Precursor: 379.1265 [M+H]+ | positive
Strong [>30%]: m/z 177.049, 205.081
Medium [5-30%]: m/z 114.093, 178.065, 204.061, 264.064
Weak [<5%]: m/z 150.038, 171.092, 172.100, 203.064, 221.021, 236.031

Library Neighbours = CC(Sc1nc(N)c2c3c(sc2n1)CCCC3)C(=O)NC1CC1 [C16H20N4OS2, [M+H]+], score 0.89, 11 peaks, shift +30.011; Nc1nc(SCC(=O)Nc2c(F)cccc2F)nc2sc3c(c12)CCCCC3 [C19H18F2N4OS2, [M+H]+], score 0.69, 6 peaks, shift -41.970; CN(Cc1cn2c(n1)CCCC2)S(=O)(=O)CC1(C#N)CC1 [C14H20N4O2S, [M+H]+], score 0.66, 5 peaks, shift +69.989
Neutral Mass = 378.1184
Formula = C17H22N4O2S2
Precursor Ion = C17H23N4O2S2+
Smiles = CC(Sc1nc(N)c2c3c(sc2n1)CCCC3)C(=O)N1CCOCC1
Instrument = Bruker timsTOF Pro 2
Collision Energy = 60 eV
Ccs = 190.6
